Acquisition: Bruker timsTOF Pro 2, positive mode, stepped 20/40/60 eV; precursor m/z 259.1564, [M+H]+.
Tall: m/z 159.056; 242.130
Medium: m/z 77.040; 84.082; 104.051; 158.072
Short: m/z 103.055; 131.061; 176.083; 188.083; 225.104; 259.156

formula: C14H18N4O
neutral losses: H3N (ammonia) to 242.130
smiles: Cc1ccc2[nH]nc(C(=O)NC(CN)C3CC3)c2c1
